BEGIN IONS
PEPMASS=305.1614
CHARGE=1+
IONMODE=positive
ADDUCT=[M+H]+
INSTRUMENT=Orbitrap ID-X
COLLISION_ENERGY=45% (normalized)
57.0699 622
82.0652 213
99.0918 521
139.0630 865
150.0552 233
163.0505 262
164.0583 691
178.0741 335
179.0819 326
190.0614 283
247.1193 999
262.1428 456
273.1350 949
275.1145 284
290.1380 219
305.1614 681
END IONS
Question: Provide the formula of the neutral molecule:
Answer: C15H20N4O3
Question: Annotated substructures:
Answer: methoxy, aniline nitrogen, benzene ring
Question: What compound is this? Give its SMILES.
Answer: COc1ccc(OC)c(Nc2nc(=O)c(C(C)(C)C)n[nH]2)c1
